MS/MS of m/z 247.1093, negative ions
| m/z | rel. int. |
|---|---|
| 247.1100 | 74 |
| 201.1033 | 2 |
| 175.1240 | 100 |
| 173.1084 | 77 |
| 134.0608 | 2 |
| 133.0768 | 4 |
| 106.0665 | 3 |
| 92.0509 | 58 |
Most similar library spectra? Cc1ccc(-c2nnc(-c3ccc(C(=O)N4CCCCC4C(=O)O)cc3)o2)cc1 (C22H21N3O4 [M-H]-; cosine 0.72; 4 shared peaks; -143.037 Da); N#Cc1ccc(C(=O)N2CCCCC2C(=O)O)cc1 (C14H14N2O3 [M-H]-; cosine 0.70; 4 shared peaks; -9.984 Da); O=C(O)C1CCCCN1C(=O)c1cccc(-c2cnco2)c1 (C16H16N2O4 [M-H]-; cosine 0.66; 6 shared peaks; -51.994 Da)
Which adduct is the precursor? [M-H]-
Determine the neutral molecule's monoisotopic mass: 248.1161
Which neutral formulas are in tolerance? C13H16N2O3 (+2.0 ppm), C10H17FN2O4 (-2.7 ppm), C11H21O4P (-4.7 ppm), C13H16F4 (-9.0 ppm); 11 CHNOPSFCl formulas within 10 ppm
Which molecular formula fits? C13H16N2O3
SMILES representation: Cc1cccc(C(=O)N(CC(=O)O)CC2CC2)n1
Instrument: Bruker timsTOF Pro 2
CE: 20 eV
CCS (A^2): 164.1
